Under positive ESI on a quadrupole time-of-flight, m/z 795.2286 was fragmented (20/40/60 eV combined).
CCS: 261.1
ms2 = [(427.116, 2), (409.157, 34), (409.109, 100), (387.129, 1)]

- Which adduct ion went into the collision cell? [2M+Na]+
- What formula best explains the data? C19H16F2N4O3
- Which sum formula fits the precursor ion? C38H32F4N8NaO6+
